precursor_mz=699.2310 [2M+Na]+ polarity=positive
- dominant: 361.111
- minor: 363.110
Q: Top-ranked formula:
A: C18H18N4OS
Q: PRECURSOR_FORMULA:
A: C36H36N8NaO2S2+
Q: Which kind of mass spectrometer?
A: Bruker timsTOF Pro 2
Q: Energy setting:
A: 20 eV
Q: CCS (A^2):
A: 266.9
